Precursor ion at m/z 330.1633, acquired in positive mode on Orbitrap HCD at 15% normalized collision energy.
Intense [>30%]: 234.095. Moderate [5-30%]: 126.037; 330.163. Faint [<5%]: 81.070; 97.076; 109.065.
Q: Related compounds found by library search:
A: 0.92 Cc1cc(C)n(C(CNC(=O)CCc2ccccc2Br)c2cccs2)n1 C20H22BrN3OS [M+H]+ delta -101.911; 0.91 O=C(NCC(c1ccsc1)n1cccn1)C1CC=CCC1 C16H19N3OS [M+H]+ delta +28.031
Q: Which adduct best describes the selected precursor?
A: [M+H]+
Q: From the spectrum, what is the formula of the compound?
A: C18H23N3OS
Q: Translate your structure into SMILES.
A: Cc1cc(C)n(C(CNC(=O)C2CC=CCC2)c2cccs2)n1
